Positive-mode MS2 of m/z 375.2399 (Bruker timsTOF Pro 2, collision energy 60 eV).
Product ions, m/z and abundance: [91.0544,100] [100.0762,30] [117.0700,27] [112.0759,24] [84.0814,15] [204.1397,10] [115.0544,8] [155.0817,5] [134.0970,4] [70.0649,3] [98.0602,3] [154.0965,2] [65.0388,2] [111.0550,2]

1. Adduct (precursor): [M+H]+
2. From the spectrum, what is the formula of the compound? C20H30N4O3
3. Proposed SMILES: CN1CC(NC(=O)NC(Cc2ccccc2)CN2CCOCC2)CCC1=O
